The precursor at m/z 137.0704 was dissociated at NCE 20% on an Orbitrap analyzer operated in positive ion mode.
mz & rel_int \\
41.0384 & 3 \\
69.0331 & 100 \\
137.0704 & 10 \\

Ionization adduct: [M+H-H2O]+. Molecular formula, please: C7H10N2O2. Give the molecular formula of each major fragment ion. 69.0331 C4H5O+.
